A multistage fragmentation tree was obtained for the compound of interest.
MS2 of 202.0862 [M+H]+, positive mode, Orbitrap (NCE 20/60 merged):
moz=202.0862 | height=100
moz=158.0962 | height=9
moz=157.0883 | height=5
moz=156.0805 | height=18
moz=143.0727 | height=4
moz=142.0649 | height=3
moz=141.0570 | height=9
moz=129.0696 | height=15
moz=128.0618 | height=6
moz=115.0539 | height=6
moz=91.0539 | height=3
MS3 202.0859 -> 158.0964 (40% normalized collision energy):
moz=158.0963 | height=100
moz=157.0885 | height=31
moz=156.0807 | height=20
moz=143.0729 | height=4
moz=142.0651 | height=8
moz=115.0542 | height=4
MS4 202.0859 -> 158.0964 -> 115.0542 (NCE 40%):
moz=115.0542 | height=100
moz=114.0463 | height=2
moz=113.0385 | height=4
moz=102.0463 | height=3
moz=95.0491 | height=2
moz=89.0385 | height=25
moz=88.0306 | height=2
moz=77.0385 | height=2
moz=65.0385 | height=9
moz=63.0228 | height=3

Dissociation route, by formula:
C12H12NO2+ -(CO2)-> C11H12N+ -(C2H5N)-> C9H7+
Q: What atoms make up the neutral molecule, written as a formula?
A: C12H11NO2
Q: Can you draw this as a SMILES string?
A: Cc1ccc2nc(C)c(C(=O)O)cc2c1
Q: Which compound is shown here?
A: 2,6-Dimethylquinoline-3-carboxylic acid
